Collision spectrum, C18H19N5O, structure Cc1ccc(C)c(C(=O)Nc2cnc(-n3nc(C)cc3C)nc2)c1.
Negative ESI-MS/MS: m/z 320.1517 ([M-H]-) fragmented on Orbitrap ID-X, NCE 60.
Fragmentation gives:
41.9980 40 CNO-
95.0608 26 C5H7N2-
120.0558 19
147.0666 15
173.0456 9
173.0697 20 C8H7N5-
188.0931 100 C9H10N5-
189.0771 7
214.0725 10 C10H8N5O-
275.1287 12
320.1503 7 C18H18N5O-
